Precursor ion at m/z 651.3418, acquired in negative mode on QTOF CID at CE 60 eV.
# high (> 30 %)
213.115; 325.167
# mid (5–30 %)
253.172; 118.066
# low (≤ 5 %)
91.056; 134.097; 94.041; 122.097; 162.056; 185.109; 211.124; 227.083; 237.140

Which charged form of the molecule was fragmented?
[2M-H]-
Proposed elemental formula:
C18H22N4O2
Assigned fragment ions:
325.167 C18H21N4O2-, 213.115 C12H13N4-, 118.066 C8H8N-
Proposed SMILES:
CC1CC(n2nnc3c2CN(Cc2cccc(C(=O)O)c2)CC3)C1
